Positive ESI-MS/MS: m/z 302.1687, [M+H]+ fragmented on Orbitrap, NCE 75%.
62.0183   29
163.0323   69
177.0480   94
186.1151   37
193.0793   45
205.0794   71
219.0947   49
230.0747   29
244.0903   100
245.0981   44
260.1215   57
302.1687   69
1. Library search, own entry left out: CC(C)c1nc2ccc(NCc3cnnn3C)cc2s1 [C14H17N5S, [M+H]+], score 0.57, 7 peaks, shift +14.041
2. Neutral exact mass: 301.1613
3. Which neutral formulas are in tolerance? C17H23N3S (+0.5 ppm), C12H26F2NO3P (-1.4 ppm), C15H25FNO2P (+2.4 ppm), C14H24FN3OS (-3.3 ppm), C14H21F2N3O2 (+4.1 ppm); 11 CHNOPSFCl formulas within 5 ppm
4. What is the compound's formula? C17H23N3S
5. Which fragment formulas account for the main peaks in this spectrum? 260.1215 C14H18N3S+, 244.0903 C13H14N3S+, 205.0794 C11H13N2S+, 177.0480 C9H9N2S+, 163.0323 C8H7N2S+
6. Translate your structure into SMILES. Cc1nc(N2CCCCC2)c2c3c(sc2n1)CC(C)CC3
